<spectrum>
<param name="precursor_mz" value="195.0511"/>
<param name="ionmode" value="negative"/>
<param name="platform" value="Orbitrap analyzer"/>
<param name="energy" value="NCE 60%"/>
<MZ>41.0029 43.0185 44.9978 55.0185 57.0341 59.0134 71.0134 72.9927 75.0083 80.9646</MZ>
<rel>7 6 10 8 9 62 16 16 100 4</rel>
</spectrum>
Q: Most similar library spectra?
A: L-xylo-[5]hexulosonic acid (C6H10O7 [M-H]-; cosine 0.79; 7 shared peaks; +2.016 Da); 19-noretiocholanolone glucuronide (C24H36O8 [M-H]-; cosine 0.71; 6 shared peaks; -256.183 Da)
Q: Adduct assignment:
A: [M-H]-
Q: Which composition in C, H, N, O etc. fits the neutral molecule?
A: C6H12O7
Q: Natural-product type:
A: Carbohydrates; Saccharides; Monosaccharides
Q: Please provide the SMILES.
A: O=C(O)C(O)C(O)C(O)C(O)CO
Q: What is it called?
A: gluconic acid
Q: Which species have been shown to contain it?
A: Escherichia coli, Arabidopsis thaliana, Vicia faba and 5 more
